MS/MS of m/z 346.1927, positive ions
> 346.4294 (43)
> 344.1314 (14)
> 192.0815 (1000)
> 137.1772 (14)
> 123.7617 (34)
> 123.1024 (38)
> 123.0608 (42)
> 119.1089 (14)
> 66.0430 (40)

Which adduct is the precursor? [M+H]+
Best-fit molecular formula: C19H24FN3O2
Major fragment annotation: 192.0815 C11H11FNO+, 123.1024 C8H13N+
Anyone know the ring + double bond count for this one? 9
Top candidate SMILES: O=C1CCC(NC(=O)c2ccc(N3CCCC3)c(F)c2)C(C2CC2)N1
Instrument: Bruker timsTOF Pro 2
Which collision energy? 20 eV
CCS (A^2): 214.1
